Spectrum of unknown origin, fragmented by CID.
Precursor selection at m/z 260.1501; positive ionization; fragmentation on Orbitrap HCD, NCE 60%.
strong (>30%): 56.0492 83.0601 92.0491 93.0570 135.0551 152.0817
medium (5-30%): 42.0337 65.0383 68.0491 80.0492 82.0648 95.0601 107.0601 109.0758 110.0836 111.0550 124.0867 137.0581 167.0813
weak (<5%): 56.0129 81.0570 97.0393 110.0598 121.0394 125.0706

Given [M+H]+, one obtains M = 260.1501 - 1.0073 = 259.1428 Da.
4 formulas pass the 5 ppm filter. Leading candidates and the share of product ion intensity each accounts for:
C13H25NS2 -0.1 ppm, 31%
C13H17N5O -1.9 ppm, 99%
C12H21NO5 +3.3 ppm, 33%
Since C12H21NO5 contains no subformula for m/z 152.0817, and C13H17N5O yields C7H10N3O+, the latter is preferred.
Going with C13H17N5O here - most fragments fit it, -1.9 ppm off, RDBE 8.
Interpreting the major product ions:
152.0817 C7H10N3O+, loss of C6H8N2
137.0581 C6H7N3O+, loss of C7H11N2
135.0551 C7H7N2O+, loss of C6H11N3
110.0836 C6H10N2+, loss of C7H8N3O
109.0758 C6H9N2+, loss of C7H9N3O
95.0601 C5H7N2+, loss of C8H11N3O
93.0570 C6H7N+, loss of C7H11N4O
92.0491 C6H6N+, loss of C7H12N4O
80.0492 C5H6N+, loss of C8H12N4O
Proposed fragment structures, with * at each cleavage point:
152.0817 *C(=O)Nc1c(C)nn(C)c1C
135.0551 *C(=O)NCc1cccnc1
110.0836 *c1c(C)nn(C)c1C
109.0758 *c1c(C)nn(C)c1C
Our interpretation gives 1-[(pyridin-3-yl)methyl]-3-(1,3,5-trimethyl-1H-pyrazol-4-yl)urea (C13H17N5O): Cc1nn(C)c(C)c1NC(=O)NCc1cccnc1
